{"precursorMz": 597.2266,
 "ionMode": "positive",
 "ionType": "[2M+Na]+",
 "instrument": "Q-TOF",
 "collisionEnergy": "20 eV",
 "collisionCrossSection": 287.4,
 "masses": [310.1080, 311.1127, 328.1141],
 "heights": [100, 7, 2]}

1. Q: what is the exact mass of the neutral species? 287.1182
2. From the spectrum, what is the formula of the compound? C14H14FN5O
3. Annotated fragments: 310.1080 C14H14FN5NaO+
